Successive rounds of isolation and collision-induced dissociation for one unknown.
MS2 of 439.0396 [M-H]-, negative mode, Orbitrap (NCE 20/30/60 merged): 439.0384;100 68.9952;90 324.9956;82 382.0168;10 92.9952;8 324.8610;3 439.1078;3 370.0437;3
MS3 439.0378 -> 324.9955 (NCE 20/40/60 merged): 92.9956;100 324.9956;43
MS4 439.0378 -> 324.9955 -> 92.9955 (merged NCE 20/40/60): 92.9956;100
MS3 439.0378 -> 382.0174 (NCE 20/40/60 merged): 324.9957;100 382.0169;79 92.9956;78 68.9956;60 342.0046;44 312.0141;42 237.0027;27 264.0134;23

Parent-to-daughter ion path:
C16H10ClF6N4O2- -(C2H3NO)-> C14H7ClF6N3O-
- Candidate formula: C16H11ClF6N4O2
- SMILES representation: c1cc(Cl)ccc1C1=NC(C(F)(F)F)(C(F)(F)F)c2c(n(C)c(=O)n(C)c2=O)N1
